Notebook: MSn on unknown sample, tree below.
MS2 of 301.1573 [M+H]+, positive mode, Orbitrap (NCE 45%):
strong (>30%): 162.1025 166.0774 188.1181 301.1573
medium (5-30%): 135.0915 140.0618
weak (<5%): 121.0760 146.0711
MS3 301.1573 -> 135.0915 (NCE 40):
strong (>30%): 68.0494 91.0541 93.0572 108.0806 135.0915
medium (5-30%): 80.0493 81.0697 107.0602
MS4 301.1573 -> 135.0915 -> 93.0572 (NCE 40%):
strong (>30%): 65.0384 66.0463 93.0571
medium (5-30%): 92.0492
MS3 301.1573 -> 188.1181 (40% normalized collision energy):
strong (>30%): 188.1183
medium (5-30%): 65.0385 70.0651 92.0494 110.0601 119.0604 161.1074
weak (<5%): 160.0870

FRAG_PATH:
C15H18FN6+ -(C4H4FN3)-> C11H14N3+
Question: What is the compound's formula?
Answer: C15H17FN6
Question: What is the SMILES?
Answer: c1(C2CC2)cc(N2CCN(c3ncncc3F)CC2)ncn1
